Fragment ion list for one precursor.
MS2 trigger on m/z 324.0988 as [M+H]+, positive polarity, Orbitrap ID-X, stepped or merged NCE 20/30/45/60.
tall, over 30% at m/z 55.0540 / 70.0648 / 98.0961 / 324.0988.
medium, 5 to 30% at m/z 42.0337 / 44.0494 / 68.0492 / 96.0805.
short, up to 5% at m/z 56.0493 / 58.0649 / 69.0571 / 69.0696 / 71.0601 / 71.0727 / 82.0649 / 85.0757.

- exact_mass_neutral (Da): 323.0915
- What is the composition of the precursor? C12H17F3N3O2S+
- Assigned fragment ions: 98.0961 C6H12N+; 96.0805 C6H10N+; 85.0757 C4H9N2+; 70.0648 C4H8N+; 68.0492 C4H6N+; 55.0540 C4H7+; 44.0494 C2H6N+; 42.0337 C2H4N+
- formula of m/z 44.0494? C2H6N+
- Which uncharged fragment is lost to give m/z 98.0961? C6H5F3N2O2S
- what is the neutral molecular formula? C12H16F3N3O2S
- RDBE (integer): 5
- Predicted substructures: tertiary amine; sulfonamide; pyridine; piperidine; trifluoromethyl
- Assigned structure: CN1CCC(NS(=O)(=O)c2cccnc2C(F)(F)F)CC1
